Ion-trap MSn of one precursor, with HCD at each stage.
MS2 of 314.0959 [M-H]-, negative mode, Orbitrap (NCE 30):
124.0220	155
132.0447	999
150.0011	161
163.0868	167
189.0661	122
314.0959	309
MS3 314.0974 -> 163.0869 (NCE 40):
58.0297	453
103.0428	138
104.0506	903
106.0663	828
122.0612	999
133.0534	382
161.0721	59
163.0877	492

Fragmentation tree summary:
C16H16N3O2S- -(C7H5NOS)-> C9H11N2O-
1. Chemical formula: C16H17N3O2S
2. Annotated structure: CNC(=O)Cc1ccc(NC(=O)c2cccnc2SC)cc1
